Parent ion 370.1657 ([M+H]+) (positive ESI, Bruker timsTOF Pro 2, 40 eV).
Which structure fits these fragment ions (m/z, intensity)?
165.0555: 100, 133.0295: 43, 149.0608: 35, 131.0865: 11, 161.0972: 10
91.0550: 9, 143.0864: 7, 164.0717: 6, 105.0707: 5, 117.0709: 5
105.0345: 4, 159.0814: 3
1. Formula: C21H23NO5
2. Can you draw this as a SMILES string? COc1ccc(CNC(=O)C2(c3ccccc3)CCOCC2)cc1C(=O)O
